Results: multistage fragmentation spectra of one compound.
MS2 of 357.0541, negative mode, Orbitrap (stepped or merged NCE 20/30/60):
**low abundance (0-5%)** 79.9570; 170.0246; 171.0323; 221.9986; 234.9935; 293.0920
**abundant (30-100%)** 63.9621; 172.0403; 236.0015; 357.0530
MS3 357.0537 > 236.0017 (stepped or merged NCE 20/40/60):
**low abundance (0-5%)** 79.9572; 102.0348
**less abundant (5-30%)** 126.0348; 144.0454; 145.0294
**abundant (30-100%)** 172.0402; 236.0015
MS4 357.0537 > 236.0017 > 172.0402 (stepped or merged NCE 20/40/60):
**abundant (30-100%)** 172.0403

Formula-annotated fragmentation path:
C17H13N2O5S- -(C7H7NO)-> C10H6NO4S-
What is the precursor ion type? [M-H]-
Which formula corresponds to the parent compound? C17H14N2O5S
Q: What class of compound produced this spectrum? Benzenoids > Naphthalenes > Naphthalene sulfonic acids and derivatives
Which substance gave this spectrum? Calmagite
Elucidated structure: Cc1ccc(O)c(N=Nc2c(O)cc(S(=O)(=O)O)c3ccccc23)c1
